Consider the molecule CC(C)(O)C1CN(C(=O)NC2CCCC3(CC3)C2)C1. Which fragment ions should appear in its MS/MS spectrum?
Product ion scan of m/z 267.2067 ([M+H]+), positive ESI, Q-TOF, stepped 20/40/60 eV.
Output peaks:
strong (>30%): 159.113 267.207
medium (5-30%): 67.054 73.040 109.101 141.103
weak (<5%): 69.070 79.054 81.070 98.096
